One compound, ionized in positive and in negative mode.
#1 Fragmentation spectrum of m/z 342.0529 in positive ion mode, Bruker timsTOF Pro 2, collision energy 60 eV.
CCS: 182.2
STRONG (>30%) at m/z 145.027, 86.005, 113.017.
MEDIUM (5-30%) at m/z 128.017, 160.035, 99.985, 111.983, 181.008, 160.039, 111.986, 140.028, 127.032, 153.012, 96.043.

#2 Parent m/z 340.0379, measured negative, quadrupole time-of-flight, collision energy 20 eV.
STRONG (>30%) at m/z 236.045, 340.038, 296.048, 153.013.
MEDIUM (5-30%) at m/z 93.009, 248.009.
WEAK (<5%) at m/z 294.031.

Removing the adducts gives 341.0456 from 342.0529 as [M+H]+, 341.0452 from 340.0379 as [M-H]-.
Which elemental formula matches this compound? C14H10F3N3O2S
Write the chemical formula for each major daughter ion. from the [M+H]+ precursor, 153.012 C6H5N2OS+, 145.027 C7H4F3+, 127.032 C5H7N2S+, 113.017 C4H5N2S+
Propose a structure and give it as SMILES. O=C(Nc1cccc(C(F)(F)F)c1)c1cnc2n(c1=O)CCS2
